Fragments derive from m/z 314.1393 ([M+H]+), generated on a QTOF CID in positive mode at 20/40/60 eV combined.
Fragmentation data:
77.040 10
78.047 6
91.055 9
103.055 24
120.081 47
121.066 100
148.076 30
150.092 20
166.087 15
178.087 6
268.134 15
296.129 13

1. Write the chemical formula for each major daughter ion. 148.076 C9H10NO+; 121.066 C8H9O+; 120.081 C8H10N+
2. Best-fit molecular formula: C18H19NO4
3. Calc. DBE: 10
4. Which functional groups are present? carboxylic acid; amide; methoxy; benzene ring
5. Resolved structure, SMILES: COc1ccc(CC(=O)NCC(C(=O)O)c2ccccc2)cc1
6. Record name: 3-[2-(4-methoxyphenyl)acetamido]-2-phenylpropanoic acid
